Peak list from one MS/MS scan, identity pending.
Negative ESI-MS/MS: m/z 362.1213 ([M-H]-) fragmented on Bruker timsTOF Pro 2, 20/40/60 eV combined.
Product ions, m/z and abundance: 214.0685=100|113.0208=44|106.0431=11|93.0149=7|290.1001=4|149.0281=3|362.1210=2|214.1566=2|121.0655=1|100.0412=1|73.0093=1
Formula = C19H19F2NO4
Smiles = COc1ccccc1CC(=O)N(CCC(=O)O)Cc1cccc(F)c1F
